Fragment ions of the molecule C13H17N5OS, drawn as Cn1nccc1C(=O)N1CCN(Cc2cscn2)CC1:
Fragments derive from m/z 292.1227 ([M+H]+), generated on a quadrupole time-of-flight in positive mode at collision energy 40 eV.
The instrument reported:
Large (> 30 %):
98.007 [C4H4NS+],109.040 [C5H5N2O+],206.039
Medium (5–30 %):
70.996,152.083 [C7H10N3O+],178.099 [C9H12N3O+]
Small (≤ 5 %):
84.069 [C4H8N2+],151.034 [C7H7N2S+],178.044 [C8H8N3S+],207.125 [C10H15N4O+]
